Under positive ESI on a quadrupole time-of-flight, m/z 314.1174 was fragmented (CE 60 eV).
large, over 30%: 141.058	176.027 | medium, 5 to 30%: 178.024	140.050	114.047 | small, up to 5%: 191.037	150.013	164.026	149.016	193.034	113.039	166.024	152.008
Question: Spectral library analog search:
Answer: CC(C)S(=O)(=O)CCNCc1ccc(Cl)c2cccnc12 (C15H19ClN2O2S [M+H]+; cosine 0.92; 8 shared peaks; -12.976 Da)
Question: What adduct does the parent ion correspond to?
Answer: [M+H]+
Question: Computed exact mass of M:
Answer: 313.1094
Question: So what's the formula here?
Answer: C16H16ClN5
Question: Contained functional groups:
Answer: tertiary amine, benzene ring, pyridine, pyrrolidine, aryl chloride
Question: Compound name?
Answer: 5-chloro-8-{[3-(1H-1,2,3-triazol-1-yl)pyrrolidin-1-yl]methyl}quinoline
Question: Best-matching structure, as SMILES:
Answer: Clc1ccc(CN2CCC(n3ccnn3)C2)c2ncccc12
